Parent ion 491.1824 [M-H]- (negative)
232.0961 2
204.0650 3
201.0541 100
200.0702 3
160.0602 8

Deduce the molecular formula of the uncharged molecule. C27H28N2O7. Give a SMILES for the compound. O=C(O)CCCNC(=O)C(Cc1ccccc1)NC(=O)COc1ccc2c3c(c(=O)oc2c1)CCC3. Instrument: Orbitrap ID-X. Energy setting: NCE 30.
